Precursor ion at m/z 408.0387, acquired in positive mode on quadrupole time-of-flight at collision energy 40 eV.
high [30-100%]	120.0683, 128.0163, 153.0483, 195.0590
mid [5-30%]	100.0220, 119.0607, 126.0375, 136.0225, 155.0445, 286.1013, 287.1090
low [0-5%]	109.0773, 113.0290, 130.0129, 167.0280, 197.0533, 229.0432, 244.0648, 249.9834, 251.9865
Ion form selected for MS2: [M+H]+. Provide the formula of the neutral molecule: C17H18BrN3O2S. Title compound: N-{4-[(6-bromo-3,4-dihydro-2H-1,4-benzoxazin-4-yl)methyl]-1,3-thiazol-2-yl}-N-cyclopropylacetamide. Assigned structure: CC(=O)N(c1nc(CN2CCOc3ccc(Br)cc32)cs1)C1CC1.
